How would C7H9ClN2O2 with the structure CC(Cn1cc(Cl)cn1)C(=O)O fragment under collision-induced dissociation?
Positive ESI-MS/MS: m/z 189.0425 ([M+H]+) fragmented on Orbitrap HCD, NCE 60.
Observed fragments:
41.0384 100 C3H5+
69.0331 34 C4H5O+
45.0333 9 C2H5O+
129.0210 9 C5H6ClN2+
59.0488 9 C3H7O+
115.0053 6 C4H4ClN2+
43.0177 5 C2H3O+
103.0054 5 C3H4ClN2+
67.0412 2
87.9945 2
42.0336 2
